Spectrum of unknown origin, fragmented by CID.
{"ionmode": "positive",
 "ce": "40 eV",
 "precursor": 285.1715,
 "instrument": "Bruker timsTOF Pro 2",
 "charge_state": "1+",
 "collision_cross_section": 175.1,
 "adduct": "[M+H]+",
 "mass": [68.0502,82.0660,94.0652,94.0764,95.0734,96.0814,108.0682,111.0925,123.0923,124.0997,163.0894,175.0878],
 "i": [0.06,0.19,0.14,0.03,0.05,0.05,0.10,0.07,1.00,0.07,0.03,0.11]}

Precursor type [M+H]+; M(neutral) = 285.1715 - 1.0073 = 284.1642 Da.
16 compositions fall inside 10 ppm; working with C16H20N4O (+1.8 ppm; RDBE 9).
Diagnostic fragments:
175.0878 C10H11N2O+, loss of C6H10N2
124.0997 C7H12N2+, loss of C9H9N2O
123.0923 C7H11N2+, loss of C9H10N2O
111.0925 C6H11N2+, loss of C10H10N2O
108.0682 C6H8N2+, loss of C10H13N2O
94.0652 C6H8N+, loss of C10H13N3O
Verdict: Cc1nn(C)c(C)c1CNc1ccc2c(c1)CCC(=O)N2 (formula C16H20N4O).
